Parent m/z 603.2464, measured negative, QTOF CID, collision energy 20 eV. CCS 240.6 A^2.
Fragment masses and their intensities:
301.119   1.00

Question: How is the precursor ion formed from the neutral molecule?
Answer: [2M-H]-
Question: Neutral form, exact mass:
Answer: 302.1267
Question: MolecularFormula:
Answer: C16H18N2O4
Question: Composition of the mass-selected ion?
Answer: C32H35N4O8-
Question: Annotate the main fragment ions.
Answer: 301.119 C16H17N2O4-
